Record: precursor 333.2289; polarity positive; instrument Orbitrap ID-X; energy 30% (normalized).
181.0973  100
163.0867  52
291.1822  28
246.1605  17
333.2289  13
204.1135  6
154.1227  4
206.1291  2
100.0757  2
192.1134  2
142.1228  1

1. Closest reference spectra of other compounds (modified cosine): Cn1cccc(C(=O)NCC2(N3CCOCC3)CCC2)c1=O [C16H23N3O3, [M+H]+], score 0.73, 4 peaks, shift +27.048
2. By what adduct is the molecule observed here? [M+H]+
3. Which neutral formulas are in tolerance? C11H28N10S (-0.9 ppm), C18H28N4O2 (+1.2 ppm), C13H29ClN8 (+3.8 ppm), C17H33ClN2O2 (-4.3 ppm); 7 CHNOPSFCl formulas within 5 ppm
4. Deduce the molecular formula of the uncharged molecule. C18H28N4O2
5. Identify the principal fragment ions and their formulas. 291.1822 C15H23N4O2+, 246.1605 C14H20N3O+, 204.1135 C11H14N3O+, 181.0973 C9H13N2O2+, 163.0867 C9H11N2O+
6. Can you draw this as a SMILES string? n1c(C(=O)N2CC(C)C(N3CCOCC3)C2)c2c(n1C)CCCC2
